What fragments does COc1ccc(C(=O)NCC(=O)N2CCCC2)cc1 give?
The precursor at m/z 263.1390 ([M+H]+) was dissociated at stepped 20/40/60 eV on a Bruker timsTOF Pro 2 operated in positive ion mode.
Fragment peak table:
72.0814 8 C4H10N+
77.0393 16 C6H5+
92.0264 12 C6H4O+
107.0497 11 C7H7O+
135.0448 100 C8H7O2+
192.0661 9 C10H10NO3+
Collision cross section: 161.5
